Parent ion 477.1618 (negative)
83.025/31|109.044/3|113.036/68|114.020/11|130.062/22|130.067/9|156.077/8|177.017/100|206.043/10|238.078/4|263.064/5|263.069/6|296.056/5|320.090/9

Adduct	[M+HCOO]-
Formula	C21H25FN4O3S
Fragments	263.064 C16H11N2S-, 206.043 C11H9FNS-, 177.017 C10H6FS-, 156.077 C6H10N3O2-, 130.062 C4H8N3O2-, 113.036 C4H5N2O2-, 83.025 C3H3N2O-
Groups	amide, tertiary amine, benzene ring, piperazine, thiophene, aryl fluoride
Smiles	Fc1ccccc1-c1ccc(CN2CCN(C(=O)CNC(=O)CNC(C)=O)CC2)s1
Instrument	Bruker timsTOF Pro 2
Collision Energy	60 eV
Ccs	215.9
